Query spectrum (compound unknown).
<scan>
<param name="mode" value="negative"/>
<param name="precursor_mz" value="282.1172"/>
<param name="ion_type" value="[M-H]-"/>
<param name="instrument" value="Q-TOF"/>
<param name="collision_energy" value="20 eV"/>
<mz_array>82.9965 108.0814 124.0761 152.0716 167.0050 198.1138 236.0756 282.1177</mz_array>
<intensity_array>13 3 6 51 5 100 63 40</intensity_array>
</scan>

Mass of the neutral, [M-H]- basis: 282.1172 + 1.0073 = 283.1245 Da
Entry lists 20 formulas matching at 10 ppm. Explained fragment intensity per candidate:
C14H21NO3S +0.9 ppm, 100%
C7H21N7OS2 -1.5 ppm, 98%
C9H22ClN5OS +3.9 ppm, 100%
C8H22N5O2PS +4.6 ppm, 100%
C7H18FN7O2S +6.4 ppm, 100%
Fragment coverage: C14H21NO3S equals C9H22ClN5OS. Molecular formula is C14H21NO3S (+0.9 ppm, RDBE 5).
Reading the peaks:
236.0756 C12H14NO2S-, loss of ethanol (C2H6O)
198.1138 C10H16NO3-, loss of C4H4S
167.0050 C7H5NO2S-, loss of C7H15O
152.0716 C8H10NO2-, loss of C6H10OS
124.0761 C7H10NO-, loss of C7H10O2S
82.9965 C4H3S-, loss of C10H17NO3
Likely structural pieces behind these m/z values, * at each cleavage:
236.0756 *C1CC(O)(CNC(=O)c2cccs2)C1(C)C
198.1138 *C(=O)NCC1(O)CC(OCC)C1(C)C
167.0050 *C(*)(O)CNC(=O)c1cccs1
152.0716 *C(=O)NCC1(O)CC(*)C1(C)C
The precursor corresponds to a C14H21NO3S species with structure CCOC1CC(O)(CNC(=O)c2cccs2)C1(C)C.
